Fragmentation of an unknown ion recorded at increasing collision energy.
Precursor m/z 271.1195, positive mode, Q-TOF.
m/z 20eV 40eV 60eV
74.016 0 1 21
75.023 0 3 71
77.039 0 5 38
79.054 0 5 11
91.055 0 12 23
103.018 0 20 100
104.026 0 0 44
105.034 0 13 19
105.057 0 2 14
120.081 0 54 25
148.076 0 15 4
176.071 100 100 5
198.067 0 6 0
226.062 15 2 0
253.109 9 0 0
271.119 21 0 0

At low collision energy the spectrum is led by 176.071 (C10H10NO2+); at high energy, 103.018 (C7H3O+) takes over.
By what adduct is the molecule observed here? [M+H]+. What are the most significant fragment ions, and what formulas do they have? 226.062 C12H8N3O2+; 176.071 C10H10NO2+; 148.076 C9H10NO+; 120.081 C8H10N+; 105.057 C7H7N+; 105.034 C7H5O+; 104.026 C5H2N3+; 103.018 C7H3O+. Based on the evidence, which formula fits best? C14H14N4O2. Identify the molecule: N1,N1-dimethyl-N4-(pyrazin-2-yl)benzene-1,4-dicarboxamide. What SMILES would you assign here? CN(C)C(=O)c1ccc(C(=O)Nc2cnccn2)cc1.
